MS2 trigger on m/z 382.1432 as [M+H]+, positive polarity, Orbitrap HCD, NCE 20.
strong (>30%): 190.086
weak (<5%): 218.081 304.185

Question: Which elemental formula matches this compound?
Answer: C17H23N3O5S
Question: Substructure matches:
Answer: amide, methoxy, sulfonamide, carbamate, benzene ring, piperazine
Question: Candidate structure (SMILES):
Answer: C(=O)(C1c2ccccc2CCN1C(=O)OC)N1CCN(S(C)(=O)=O)CC1
